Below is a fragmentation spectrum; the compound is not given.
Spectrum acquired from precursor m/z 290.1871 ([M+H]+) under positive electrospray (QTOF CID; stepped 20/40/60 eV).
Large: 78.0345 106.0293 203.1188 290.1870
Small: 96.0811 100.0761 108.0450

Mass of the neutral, [M+H]+ basis: 290.1871 - 1.0073 = 289.1798 Da
Considering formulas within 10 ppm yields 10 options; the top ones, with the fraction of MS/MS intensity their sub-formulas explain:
C9H23N9S +0.4 ppm, 22%
C16H23N3O2 +2.8 ppm, 100%
C11H24ClN7 +5.7 ppm, 77%
C9H20FN9O +8.1 ppm, 55%
C11H21F2N7 -9.8 ppm, 22%
Given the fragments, C16H23N3O2 is the most plausible formula (+2.8 ppm; RDBE 7).
Interpreting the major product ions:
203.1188 C12H15N2O+, loss of morpholine (C4H9NO)
106.0293 C6H4NO+, loss of C10H20N2O
78.0345 C5H4N+, loss of C11H20N2O2
Annotated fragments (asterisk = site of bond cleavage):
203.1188 *CC1CCN(C(=O)c2cccnc2)CC1
106.0293 *C(=O)c1cccnc1
78.0345 *c1cccnc1
It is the C16H23N3O2 compound drawn as N1(CC2CCN(C(=O)c3cccnc3)CC2)CCOCC1.
